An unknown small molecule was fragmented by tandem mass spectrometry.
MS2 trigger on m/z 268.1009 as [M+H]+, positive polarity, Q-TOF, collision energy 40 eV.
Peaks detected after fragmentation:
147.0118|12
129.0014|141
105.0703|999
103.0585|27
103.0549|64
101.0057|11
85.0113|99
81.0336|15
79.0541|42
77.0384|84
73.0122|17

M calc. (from [M+H]+): 268.1009 - 1.0073 = 267.0936 Da
17 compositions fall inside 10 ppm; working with C13H17NO3S (+2.7 ppm; RDBE 6).
Peak-by-peak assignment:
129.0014 C5H5O2S+, loss of C8H13NO
105.0703 C8H9+, loss of C5H9NO3S
103.0549 C8H7+, loss of C5H11NO3S
79.0541 C6H7+, loss of C7H11NO3S
77.0384 C6H5+, loss of C7H13NO3S; phenyl
Fragments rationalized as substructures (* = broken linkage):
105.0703 *CCc1ccccc1
103.0549 *CCc1ccccc1
79.0541 *c1ccccc1
77.0384 *c1ccccc1
ID: O=C(NCCc1ccccc1)C1CCS(=O)(=O)C1  FORMULA: C13H17NO3S
Stereo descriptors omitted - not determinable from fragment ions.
